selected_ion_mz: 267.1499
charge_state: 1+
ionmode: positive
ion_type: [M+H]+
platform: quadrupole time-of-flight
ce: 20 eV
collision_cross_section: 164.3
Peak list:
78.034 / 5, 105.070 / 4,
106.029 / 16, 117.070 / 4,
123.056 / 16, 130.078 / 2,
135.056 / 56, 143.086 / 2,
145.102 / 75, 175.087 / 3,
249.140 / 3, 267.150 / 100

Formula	C17H18N2O
Smiles	Cc1ccccc1C1CCN(C(=O)c2ccccn2)C1
